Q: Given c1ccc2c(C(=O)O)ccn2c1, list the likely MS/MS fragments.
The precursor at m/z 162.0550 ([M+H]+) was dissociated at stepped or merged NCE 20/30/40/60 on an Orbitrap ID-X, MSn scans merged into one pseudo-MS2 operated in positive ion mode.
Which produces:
65.0385(7), 73.0281(4), 78.0337(10), 89.0385(39), 90.0464(12), 91.0542(21), 96.0444(6), 116.0495(15) "C8H6N+", 117.0573(47) "C8H7N+", 118.0650(100) "C8H8N+", 144.0444(51) "C9H6NO+", 162.0549(39) "C9H8NO2+"
